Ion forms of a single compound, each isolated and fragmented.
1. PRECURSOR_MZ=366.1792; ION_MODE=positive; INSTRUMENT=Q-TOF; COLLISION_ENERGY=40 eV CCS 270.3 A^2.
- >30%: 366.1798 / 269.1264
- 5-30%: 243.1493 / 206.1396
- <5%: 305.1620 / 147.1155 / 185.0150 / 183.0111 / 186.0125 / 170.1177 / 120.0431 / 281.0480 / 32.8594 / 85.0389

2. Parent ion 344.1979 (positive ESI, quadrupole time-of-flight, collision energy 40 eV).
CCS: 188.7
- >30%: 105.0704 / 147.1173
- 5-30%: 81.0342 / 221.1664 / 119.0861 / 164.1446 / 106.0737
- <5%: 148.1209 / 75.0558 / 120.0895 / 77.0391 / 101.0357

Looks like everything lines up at 343.1900 from 366.1792 as [M+Na]+; 343.1906 from 344.1979 as [M+H]+ neutral.
FORMULA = C19H25N3O3
FRAGMENTS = from the [M+H]+ precursor, 221.1664 C13H21N2O+; 164.1446 C11H18N+; 147.1173 C11H15+; 119.0861 C9H11+; 81.0342 C5H5O+
SMILES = C(=O)(NCC(=O)NCC(C)(C)c1cccc(C)c1)NCc1ccco1
